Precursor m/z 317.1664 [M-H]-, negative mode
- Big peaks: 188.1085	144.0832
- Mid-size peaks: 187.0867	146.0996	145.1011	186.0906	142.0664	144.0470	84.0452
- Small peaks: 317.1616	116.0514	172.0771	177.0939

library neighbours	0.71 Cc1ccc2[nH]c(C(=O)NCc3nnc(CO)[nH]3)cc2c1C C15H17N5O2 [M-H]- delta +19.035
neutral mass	318.1732
formula	C21H22N2O
fragments	188.1085 C12H14NO-, 187.0867 C11H11N2O-, 144.0832 C10H10N-
smiles	O=C(CCc1c[nH]c2ccccc12)NC1CCCc2ccccc21
instrument	Bruker timsTOF Pro 2
collision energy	40 eV
ccs	174.3
